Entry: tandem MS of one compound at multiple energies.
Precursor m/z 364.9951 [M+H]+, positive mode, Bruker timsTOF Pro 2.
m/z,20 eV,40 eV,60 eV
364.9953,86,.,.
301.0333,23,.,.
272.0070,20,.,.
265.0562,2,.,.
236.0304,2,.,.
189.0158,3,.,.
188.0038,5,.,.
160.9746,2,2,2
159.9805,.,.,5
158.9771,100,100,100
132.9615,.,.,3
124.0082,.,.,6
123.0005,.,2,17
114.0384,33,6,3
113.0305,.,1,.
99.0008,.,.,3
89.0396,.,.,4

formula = C13H14Cl2N2O2S2
smiles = Cc1cnc(CCNS(=O)(=O)Cc2ccc(Cl)cc2Cl)s1
